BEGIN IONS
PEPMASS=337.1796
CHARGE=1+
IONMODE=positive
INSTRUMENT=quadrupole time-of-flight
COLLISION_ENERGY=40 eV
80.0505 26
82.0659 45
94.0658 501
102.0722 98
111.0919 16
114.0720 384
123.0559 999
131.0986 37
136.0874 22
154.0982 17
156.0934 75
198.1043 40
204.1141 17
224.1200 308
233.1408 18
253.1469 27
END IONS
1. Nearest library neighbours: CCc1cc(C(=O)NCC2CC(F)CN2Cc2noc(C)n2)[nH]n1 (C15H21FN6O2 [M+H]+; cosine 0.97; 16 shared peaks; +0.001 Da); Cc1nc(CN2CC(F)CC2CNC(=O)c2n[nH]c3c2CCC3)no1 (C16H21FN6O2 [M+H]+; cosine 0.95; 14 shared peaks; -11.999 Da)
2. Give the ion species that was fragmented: [M+NH4]+
3. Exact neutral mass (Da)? 319.1467
4. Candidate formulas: C9H24Cl2FN7 (+1.1 ppm), C10H21F4N5S (+1.2 ppm), C15H21N5OS (-2.8 ppm), C15H27ClNO2P (-3.2 ppm), C10H24F2N3O4P (-4.6 ppm); 33 CHNOPSFCl formulas within 10 ppm
5. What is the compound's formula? C15H21N5OS
6. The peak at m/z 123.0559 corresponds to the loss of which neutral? C9H18N4S
7. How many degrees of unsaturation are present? 8
8. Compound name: 1-[(1-ethyl-1H-imidazol-2-yl)methyl]-4-(1,3-thiazole-4-carbonyl)-1,4-diazepane
9. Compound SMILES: C1CN(Cc2nccn2CC)CCN(C(=O)c2cscn2)C1
